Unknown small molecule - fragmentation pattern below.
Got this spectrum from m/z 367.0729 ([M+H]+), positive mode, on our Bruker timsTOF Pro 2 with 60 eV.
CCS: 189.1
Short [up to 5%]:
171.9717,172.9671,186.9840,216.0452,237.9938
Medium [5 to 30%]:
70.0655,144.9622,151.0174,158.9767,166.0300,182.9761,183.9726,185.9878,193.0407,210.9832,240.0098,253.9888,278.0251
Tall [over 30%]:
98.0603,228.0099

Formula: C16H16Cl2N4O2
Name: 1-acetyl-N-[5-(3,5-dichlorophenyl)-1H-pyrazol-3-yl]pyrrolidine-3-carboxamide
Smiles: Clc1cc(Cl)cc(-c2cc(NC(=O)C3CCN(C(C)=O)C3)n[nH]2)c1
